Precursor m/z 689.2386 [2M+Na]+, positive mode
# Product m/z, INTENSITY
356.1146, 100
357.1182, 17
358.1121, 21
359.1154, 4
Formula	C17H20ClN3O2
Instrument	Bruker timsTOF Pro 2
Collision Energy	20 eV
Ccs	262.9
